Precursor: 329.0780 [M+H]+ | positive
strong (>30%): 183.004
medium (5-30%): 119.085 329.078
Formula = C17H16N2OS2
Precursor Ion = C17H17N2OS2+
Fragments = 183.004 C7H7N2S2+, 119.085 C9H11+
Smiles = Cc1ccc(CC(=O)Nc2nc(-c3cccs3)cs2)c(C)c1
Instrument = Orbitrap ID-X
Collision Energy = NCE 30%
